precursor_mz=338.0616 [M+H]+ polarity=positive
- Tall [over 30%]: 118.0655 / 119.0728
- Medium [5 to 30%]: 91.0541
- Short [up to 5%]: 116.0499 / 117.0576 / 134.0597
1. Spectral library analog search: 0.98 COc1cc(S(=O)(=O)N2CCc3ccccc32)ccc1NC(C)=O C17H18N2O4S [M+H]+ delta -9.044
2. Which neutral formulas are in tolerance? C16H16ClNO3S (+1.1 ppm), C16H14Cl2FN3 (-1.7 ppm), C8H12ClF4N5O3 (-6.4 ppm), C11H12N7O2PS (+9.6 ppm), C14H9F2N3O5 (+9.8 ppm); 100 CHNOPSFCl formulas within 10 ppm
3. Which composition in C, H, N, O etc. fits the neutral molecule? C16H16ClNO3S
4. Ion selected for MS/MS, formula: C16H17ClNO3S+
5. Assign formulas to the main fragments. 119.0728 C8H9N+, 118.0655 C8H8N+, 91.0541 C7H7+
6. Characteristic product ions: 91.0541 = benzyl/tropylium
7. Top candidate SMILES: CCOc1ccc(Cl)cc1S(=O)(=O)N1CCc2ccccc21
8. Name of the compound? 1-(5-chloro-2-ethoxybenzenesulfonyl)-2,3-dihydro-1H-indole
9. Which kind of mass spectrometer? Bruker timsTOF Pro 2
10. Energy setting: 60 eV
11. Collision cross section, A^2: 172.0
